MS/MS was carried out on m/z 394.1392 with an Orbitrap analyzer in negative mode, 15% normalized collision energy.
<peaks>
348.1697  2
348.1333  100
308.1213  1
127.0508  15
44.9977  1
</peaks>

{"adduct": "[M+HCOO]-", "neutral_mass": "349.1413", "candidate_formulas": "C15H19F4N3O2 (-1.0 ppm), C13H24FN5OS2 (+1.0 ppm), C18H18F3N3O (+2.3 ppm); 32 CHNOPSFCl formulas within 5 ppm", "formula": "C15H19F4N3O2", "precursor_ion": "C16H20F4N3O4-", "fragments": "348.1333 C15H18F4N3O2-, 127.0508 C5H7N2O2-", "neutral_losses": "CH2O2 (formic acid from the adduct) to 348.1333", "smiles": "C(NC(=O)C(NCC(F)(F)F)c1ccc(F)cc1C)C(=O)NCC"}
